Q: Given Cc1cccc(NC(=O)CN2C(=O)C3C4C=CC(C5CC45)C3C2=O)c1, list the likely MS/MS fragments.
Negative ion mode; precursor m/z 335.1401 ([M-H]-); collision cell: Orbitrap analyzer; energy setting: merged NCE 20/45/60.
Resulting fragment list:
mz: [41.9982, 96.0086, 110.0245, 184.0765, 188.0714, 243.0777, 257.0931, 335.1401]
intensity: [135, 296, 117, 88, 116, 104, 80, 1000]
